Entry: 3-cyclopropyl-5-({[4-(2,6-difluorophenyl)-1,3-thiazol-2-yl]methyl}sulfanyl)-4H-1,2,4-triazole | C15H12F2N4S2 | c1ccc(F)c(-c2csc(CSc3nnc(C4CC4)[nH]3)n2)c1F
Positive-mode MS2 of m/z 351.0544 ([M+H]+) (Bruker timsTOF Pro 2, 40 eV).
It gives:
ABUNDANT [above 30% of base peak] at m/z 170.000	210.019.
LESS ABUNDANT [5-30%] at m/z 241.991.
LOW ABUNDANCE [below 5%] at m/z 110.072.
Ion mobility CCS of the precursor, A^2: 172.7
